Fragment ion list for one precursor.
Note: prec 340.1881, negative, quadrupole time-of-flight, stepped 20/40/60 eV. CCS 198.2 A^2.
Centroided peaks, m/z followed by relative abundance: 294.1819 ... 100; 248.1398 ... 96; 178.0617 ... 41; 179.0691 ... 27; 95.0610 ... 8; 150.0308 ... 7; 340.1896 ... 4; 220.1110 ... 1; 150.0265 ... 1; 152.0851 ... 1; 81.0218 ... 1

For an [M+HCOO]- ion, the uncharged species has mass 340.1881 - 44.9982 = 295.1899 Da.
Formula: C15H25N3O3, +1.0 ppm, RDBE 5 (one of 13 candidates at 10 ppm).
With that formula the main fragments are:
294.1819 C15H24N3O3-, loss of formic acid from the adduct (CH2O2)
248.1398 C13H18N3O2-, loss of C3H8O3
178.0617 C8H8N3O2-, loss of C8H18O3
150.0308 C6H4N3O2-, loss of C10H22O3
95.0610 C5H7N2-, loss of C11H19NO5
Fragment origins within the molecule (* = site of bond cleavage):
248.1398 *C1CC(O)(CNC(=O)c2cnn(CC)c2)C1(C)C
178.0617 *C(*)(O)CNC(=O)c1cnn(CC)c1
95.0610 *c1cnn(CC)c1
ID: C(C)n1cc(C(=O)NCC2(O)CC(OCC)C2(C)C)cn1  FORMULA: C15H25N3O3
